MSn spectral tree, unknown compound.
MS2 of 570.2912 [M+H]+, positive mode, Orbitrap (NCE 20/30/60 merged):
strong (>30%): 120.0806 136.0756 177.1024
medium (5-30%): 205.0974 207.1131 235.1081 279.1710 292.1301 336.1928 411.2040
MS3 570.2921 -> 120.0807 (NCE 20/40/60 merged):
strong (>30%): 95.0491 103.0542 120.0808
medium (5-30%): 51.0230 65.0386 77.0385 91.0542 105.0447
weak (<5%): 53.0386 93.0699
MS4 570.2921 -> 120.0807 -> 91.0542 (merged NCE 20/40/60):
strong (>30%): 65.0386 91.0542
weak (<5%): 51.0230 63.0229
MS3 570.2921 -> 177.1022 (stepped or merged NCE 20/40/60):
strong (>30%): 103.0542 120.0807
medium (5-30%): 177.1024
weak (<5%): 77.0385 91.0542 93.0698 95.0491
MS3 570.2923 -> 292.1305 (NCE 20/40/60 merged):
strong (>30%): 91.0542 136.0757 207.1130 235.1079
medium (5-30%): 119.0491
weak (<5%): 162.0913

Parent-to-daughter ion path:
C29H40N5O7+ -(C21H30N4O7)-> C8H10N+ -(CH3N)-> C7H7+
C29H40N5O7+ -(C19H27N3O6)-> C10H13N2O+
C29H40N5O7+ -(C15H22N2O3)-> C14H18N3O4+
Provide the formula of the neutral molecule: C29H39N5O7. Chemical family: Carboxylic acids and derivatives / Amino acids, peptides, and analogues. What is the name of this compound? DADLE. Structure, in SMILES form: CC(C)CC(NC(=O)C(Cc1ccccc1)NC(=O)CNC(=O)C(C)NC(=O)C(N)Cc1ccc(O)cc1)C(=O)O.
